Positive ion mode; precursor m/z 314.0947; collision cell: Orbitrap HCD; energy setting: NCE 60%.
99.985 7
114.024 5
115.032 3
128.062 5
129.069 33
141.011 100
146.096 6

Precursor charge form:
[M+H]+
Possible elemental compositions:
C16H15N3O2S (-3.4 ppm), C9H20N3O5PS (+4.1 ppm), C14H9F2N7 (-4.2 ppm), C8H17ClFN7OS (-4.3 ppm); 25 CHNOPSFCl formulas within 5 ppm
Suggest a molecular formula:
C16H15N3O2S
Mass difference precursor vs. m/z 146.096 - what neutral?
C6H4N2O2S
How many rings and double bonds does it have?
11
Inferred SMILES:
Cc1cc(N2C(=O)C3CCC(c4ccccc4)N3C2=O)sn1
